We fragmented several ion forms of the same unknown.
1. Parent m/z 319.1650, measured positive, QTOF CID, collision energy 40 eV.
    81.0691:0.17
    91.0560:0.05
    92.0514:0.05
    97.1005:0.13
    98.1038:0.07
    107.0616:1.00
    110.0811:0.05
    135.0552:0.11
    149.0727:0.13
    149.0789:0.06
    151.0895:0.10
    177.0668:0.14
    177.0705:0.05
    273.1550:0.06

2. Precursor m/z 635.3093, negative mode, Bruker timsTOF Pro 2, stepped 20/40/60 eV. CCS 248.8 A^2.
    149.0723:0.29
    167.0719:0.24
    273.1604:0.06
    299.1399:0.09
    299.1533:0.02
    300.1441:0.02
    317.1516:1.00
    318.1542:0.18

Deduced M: 318.1577 from 319.1650 as [M+H]+; 318.1583 from 635.3093 as [2M-H]-.
FORMULA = C17H22N2O4
FRAGMENTS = from the [2M-H]- precursor, 317.1516 C17H21N2O4-, 299.1399 C17H19N2O3-, 273.1604 C16H21N2O2-, 167.0719 C9H11O3-, 149.0723 C8H9N2O-
SMILES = CC(=O)Nc1ccc(NC(=O)CC2(C(=O)O)CCCCC2)cc1
NAME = 1-{[(4-acetamidophenyl)carbamoyl]methyl}cyclohexane-1-carboxylic acid
